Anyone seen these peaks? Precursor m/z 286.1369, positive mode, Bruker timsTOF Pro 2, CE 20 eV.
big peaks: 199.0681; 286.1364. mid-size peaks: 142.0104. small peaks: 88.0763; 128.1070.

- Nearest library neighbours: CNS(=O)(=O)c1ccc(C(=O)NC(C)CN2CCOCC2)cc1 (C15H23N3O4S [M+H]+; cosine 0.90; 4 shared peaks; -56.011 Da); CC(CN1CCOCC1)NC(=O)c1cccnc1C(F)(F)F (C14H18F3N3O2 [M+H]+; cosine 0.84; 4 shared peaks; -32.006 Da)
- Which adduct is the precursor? [M+H]+
- neutral_monoisotopic_mass: 285.1289
- Which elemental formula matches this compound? C13H17F2N3O2
- Determine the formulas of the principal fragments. 199.0681 C9H9F2N2O+, 142.0104 C6H2F2NO+, 88.0763 C4H10NO+
- Which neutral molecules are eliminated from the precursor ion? C4H9NO (morpholine) to 199.0681
- Annotation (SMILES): CC(CNC(=O)c1c(F)cncc1F)N1CCOCC1
